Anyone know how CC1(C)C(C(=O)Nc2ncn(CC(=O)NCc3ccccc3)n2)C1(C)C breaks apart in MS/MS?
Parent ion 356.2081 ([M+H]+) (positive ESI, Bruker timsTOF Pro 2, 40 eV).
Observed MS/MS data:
91.055 100 C7H7+
107.050 6 C7H7O+
125.047 4 C4H5N4O+
125.097 16 C8H13O+
148.076 4 C9H10NO+
232.120 38 C11H14N5O+
258.100 19 C12H12N5O2+
338.198 6 C19H24N5O+
